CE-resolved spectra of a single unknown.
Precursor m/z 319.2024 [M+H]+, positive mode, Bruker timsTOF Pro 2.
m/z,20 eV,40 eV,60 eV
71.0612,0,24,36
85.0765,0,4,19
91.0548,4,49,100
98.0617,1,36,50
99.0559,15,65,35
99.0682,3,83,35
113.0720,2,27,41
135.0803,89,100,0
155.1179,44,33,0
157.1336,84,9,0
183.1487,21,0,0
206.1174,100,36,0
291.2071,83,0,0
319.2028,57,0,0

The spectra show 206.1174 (C12H16NO2+) as the strongest signal at low energy, with 91.0548 (C7H7+) taking its place at high energy.
1. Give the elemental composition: C18H26N2O3
2. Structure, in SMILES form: CCCCC1C(=O)NCCN1C(=O)C(C)Oc1cccc(C)c1
3. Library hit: 3-butyl-4-[2-(3-methylphenoxy)propanoyl]piperazin-2-one
